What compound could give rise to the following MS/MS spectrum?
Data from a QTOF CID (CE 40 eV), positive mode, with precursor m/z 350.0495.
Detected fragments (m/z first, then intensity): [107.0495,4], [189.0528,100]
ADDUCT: [M+H]+
PRECURSOR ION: C14H15F3NO2S2+
DIAGNOSTIC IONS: 107.0495 = hydroxybenzyl
FORMULA: C14H14F3NO2S2
GROUPS: benzene ring, thiazole, trifluoromethyl
NAME: 2-methyl-4-({[4-(2,2,2-trifluoroethoxy)phenyl]methanesulfinyl}methyl)-1,3-thiazole
SMILES: Cc1nc(CS(=O)Cc2ccc(OCC(F)(F)F)cc2)cs1
